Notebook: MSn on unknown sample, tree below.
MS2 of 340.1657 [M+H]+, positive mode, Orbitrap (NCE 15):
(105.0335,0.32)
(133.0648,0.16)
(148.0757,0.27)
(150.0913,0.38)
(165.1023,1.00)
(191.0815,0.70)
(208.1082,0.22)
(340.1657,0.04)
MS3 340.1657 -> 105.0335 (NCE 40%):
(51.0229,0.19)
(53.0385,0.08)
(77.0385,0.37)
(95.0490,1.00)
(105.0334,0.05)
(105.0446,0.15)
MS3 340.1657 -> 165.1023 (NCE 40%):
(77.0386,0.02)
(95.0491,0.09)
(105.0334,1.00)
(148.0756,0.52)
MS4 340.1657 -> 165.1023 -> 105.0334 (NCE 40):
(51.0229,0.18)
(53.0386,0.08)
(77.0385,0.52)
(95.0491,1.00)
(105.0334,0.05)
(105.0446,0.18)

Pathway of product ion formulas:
C19H22N3O3+ -(C12H17N3O2)-> C7H5O+
C19H22N3O3+ -(C10H9NO2)-> C9H13N2O+ -(C2H8N2)-> C7H5O+
{"formula": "C19H21N3O3", "smiles": "OC1Cc2ccccc2C1NC(=O)NCCNC(=O)c1ccccc1"}
